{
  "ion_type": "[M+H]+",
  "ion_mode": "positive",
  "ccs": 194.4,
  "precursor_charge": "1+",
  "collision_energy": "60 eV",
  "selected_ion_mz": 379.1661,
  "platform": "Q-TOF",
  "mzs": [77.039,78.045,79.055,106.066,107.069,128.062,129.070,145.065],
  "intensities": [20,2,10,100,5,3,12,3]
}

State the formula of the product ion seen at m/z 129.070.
C10H9+
To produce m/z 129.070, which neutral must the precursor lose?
C12H14N2O4
Telltale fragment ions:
77.039 = phenyl
Proposed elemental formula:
C22H22N2O4
Structure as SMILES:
O=C(O)C1CN(C(=O)C2CC(=O)N(c3ccccc3)C2)CC1c1ccccc1
